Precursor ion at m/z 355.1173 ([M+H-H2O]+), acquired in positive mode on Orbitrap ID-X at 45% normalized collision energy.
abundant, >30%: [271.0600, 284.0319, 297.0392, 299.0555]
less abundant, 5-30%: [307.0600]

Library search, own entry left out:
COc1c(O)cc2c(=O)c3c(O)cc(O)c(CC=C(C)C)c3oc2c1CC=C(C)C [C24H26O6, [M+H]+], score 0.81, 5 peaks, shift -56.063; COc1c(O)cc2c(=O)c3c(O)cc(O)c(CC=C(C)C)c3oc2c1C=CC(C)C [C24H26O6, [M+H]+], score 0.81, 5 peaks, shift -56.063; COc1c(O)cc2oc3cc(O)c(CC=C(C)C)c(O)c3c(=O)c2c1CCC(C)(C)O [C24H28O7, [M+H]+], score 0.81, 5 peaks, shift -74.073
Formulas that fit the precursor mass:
C20H20O7 (-0.8 ppm), C13H23ClF2N4O2S (+2.0 ppm), C15H29ClO4S2 (+2.7 ppm), C16H28Cl2FO2P (+4.8 ppm); 60 CHNOPSFCl formulas within 5 ppm
Based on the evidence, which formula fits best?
C20H20O7
What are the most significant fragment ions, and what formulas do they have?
307.0600 C18H11O5+
NP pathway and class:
Shikimates and Phenylpropanoids; Flavonoids
Detected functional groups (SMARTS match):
methoxy; benzene ring
Q: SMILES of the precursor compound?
COc1cc(OC)c2c(=O)cc(-c3cc(OC)c(OC)c(OC)c3)oc2c1
Identify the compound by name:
5,7,3',4',5'-Pentamethoxyflavone
